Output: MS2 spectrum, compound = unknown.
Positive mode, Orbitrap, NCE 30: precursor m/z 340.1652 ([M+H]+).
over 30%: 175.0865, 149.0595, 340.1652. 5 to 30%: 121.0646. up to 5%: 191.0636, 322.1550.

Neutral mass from [M+H]+: 340.1652 - 1.0073 = 339.1579 Da.
For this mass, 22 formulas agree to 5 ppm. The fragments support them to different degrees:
C19H21N3O3 -1.1 ppm, 97%
C14H22ClN7O +1.4 ppm, 97%
C13H22N7O2P +2.0 ppm, 97%
C16H22FN3O4 -4.5 ppm, 97%
Rather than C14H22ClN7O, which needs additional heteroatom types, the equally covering C19H21N3O3 is selected (-1.1 ppm, RDBE 11).
Top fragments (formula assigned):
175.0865 C10H11N2O+, loss of C9H11NO2
149.0595 C9H9O2+, loss of C10H13N3O
121.0646 C8H9O+, loss of C11H13N3O2
Substructures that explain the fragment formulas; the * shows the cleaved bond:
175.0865 *CCc1nc(-c2ccco2)cn1C
149.0595 *C(=O)c1ccccc1OCC
121.0646 *c1ccccc1OCC
In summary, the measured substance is CCOc1ccccc1C(=O)NCCc1nc(-c2ccco2)cn1C, of composition C19H21N3O3.
